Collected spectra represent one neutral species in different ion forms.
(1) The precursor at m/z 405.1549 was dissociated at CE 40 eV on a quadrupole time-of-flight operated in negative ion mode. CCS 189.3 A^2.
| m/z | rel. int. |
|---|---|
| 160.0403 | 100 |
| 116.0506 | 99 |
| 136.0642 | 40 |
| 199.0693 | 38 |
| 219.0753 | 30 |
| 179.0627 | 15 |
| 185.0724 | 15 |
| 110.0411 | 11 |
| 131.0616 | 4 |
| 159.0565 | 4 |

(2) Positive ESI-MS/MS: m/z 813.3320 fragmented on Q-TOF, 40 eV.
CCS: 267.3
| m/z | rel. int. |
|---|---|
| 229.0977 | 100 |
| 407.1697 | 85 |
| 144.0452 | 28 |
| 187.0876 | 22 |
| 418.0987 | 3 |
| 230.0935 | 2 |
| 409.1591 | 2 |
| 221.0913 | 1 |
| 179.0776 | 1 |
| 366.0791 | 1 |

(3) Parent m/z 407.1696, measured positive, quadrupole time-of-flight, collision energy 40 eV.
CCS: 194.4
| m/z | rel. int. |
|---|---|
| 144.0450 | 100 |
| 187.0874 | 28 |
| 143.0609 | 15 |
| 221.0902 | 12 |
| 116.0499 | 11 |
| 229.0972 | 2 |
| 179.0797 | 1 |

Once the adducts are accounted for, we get 406.1622 from 405.1549 as [M-H]-; 406.1624 from 813.3320 as [2M+H]+; 406.1623 from 407.1696 as [M+H]+.
{"formula": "C20H21F3N4O2", "fragments": "from the [M-H]- precursor, 219.0753 C9H10F3N2O-, 199.0693 C9H9F2N2O-, 179.0627 C9H8FN2O-, 136.0642 C7H8N2O-, 116.0506 C8H6N-", "smiles": "C(F)(F)(F)Cn1nc(C)c(C2COCCN2C(=O)c2cccc3cc[nH]c23)c1C"}
